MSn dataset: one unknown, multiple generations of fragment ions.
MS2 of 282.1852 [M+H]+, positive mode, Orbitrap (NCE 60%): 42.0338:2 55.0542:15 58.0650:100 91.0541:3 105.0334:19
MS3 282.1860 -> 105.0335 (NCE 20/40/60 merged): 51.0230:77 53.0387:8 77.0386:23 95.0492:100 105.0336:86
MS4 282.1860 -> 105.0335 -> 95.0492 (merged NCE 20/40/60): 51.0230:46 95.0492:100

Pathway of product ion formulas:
C19H24NO+ -(C12H19N)-> C7H5O+
formula	C19H23NO
class	Diphenylmethanes
name	Blarcamesine
smiles	CN(C)CC1CCOC1(c1ccccc1)c1ccccc1
